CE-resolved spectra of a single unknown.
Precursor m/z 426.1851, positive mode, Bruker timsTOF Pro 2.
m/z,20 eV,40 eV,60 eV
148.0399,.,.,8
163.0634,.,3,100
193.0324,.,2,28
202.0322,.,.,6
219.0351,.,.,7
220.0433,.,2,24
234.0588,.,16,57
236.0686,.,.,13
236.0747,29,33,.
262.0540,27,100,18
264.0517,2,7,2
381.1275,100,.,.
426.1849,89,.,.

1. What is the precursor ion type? [M+H]+
2. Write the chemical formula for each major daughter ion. 381.1275 C21H21N2O3S+; 262.0540 C13H12NO3S+; 236.0747 C12H14NO2S+; 234.0588 C12H12NO2S+; 220.0433 C11H10NO2S+
3. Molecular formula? C23H27N3O3S
4. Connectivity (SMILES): COc1ccc(-c2nc(C)c(C(=O)NCc3ccc(CN(C)C)cc3)s2)cc1OC
5. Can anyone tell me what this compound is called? 2-(3,4-dimethoxyphenyl)-N-({4-[(dimethylamino)methyl]phenyl}methyl)-4-methyl-1,3-thiazole-5-carboxamide
